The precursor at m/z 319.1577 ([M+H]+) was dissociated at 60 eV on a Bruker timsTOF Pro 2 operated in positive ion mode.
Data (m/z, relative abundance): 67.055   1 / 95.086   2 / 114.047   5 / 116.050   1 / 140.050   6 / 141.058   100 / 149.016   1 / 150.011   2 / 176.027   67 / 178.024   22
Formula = C18H23ClN2O
Smiles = CN(Cc1ccc(Cl)c2cccnc12)C1CCC(CO)CC1
